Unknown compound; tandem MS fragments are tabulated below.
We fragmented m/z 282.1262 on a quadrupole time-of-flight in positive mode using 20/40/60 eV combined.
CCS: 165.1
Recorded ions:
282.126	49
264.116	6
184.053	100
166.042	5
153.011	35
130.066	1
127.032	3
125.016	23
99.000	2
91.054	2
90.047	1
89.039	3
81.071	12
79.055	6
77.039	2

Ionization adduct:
[M+H]+
Formula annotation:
C15H20ClNO2
Annotated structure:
Cc1c(Cl)cccc1C(=O)N(C)C1CCC(O)CC1
